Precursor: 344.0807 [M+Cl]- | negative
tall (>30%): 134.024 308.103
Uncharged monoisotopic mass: 309.1113. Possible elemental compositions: C17H15N3O3 (-0.1 ppm), C10H15N9OS (-2.4 ppm), C10H21ClN5O2P (-2.7 ppm); 20 CHNOPSFCl formulas within 5 ppm. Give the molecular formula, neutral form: C17H15N3O3. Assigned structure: O=C(CCn1c(=O)oc2ccccc21)NN=Cc1ccccc1. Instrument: Orbitrap ID-X. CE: NCE 15/20/60 merged.
